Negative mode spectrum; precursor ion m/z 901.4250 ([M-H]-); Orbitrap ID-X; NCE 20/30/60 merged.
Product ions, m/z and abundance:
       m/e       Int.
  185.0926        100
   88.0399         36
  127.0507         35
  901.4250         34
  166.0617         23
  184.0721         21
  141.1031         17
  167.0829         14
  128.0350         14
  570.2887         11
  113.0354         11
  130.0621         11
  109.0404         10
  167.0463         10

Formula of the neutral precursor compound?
C37H62N10O16
Molecular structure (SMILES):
CC(NC(=O)C1CCCN1C(=O)C(C)NC(=O)C(NC(=O)C(CCC(N)=O)NC(=O)C(CO)NC(=O)C(NC(=O)C(CCC(=O)O)NC(=O)C(N)C(C)O)C(C)O)C(C)C)C(=O)O
Proposed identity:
Rhodopsin Epitope Tag
